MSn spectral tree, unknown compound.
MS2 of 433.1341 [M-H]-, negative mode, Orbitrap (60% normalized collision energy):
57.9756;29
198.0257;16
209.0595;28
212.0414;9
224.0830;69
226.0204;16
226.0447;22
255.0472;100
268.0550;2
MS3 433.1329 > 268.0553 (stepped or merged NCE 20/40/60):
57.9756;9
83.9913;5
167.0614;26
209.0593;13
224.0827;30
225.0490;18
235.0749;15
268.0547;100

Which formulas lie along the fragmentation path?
C23H21N4O3S- -(C9H11NO2)-> C14H10N3OS-
1. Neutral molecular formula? C23H22N4O3S
2. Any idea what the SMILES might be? c1cccc(-c2c[nH]c3c(=O)n(C)c(SCC(=O)NCc4ccccc4OC)nc23)c1
